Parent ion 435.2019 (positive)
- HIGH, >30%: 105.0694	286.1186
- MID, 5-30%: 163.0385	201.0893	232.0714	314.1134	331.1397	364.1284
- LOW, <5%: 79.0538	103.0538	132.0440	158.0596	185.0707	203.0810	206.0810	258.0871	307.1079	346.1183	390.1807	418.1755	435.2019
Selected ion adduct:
[M+H]+
Empirical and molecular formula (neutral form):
C24H26N4O4
Q: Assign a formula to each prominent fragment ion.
331.1397 C16H19N4O4+, 314.1134 C16H16N3O4+, 286.1186 C15H16N3O3+, 232.0714 C11H10N3O3+, 201.0893 C11H11N3O+, 185.0707 C11H9N2O+, 105.0694 C8H9+
SMILES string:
c1(C(=O)OC)ccc2c(=O)n(CCc3ccccc3)c(N3CCC(C(N)=O)CC3)nc2c1
Annotated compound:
METHYL 2-(4-CARBAMOYLPIPERIDIN-1-YL)-4-OXO-3-(2-PHENYLETHYL)-3,4-DIHYDROQUINAZOLINE-7-CARBOXYLATE
Instrument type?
Orbitrap ID-X
Which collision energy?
45% (normalized)
